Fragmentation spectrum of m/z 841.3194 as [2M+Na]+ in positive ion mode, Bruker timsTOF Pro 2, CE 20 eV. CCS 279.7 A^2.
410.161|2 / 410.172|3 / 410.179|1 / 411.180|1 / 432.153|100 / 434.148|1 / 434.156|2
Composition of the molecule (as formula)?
C22H23N3O5
Which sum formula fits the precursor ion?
C44H46N6NaO10+
Major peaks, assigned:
432.153 C22H23N3NaO5+
